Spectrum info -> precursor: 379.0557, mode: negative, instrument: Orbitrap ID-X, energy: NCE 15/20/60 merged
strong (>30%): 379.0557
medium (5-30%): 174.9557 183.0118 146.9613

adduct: [M+Cl]-
neutral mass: 344.0864
formula: C14H20N2O4S2
fragments: 183.0118 C8H7O3S-
groups: sulfone, urea, morpholine, thiophene
smiles: O=C(NCc1cccs1)N1CCOC2(CCS(=O)(=O)CC2)C1
